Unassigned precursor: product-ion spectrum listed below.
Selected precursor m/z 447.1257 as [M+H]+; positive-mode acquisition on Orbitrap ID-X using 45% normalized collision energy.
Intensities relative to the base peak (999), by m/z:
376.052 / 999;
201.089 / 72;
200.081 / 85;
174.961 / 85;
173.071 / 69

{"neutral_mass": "446.1179", "fragments": "376.052 C17H15ClN3O3S+, 200.081 C11H10N3O+, 174.961 C6H4ClO2S+", "formula": "C21H23ClN4O3S", "groups": "tertiary amine, sulfonamide, benzene ring, pyrrolidine, aryl chloride", "smiles": "O=c1c2ccccc2c(CNS(=O)(=O)c2cccc(Cl)c2)nn1CCN1CCCC1"}
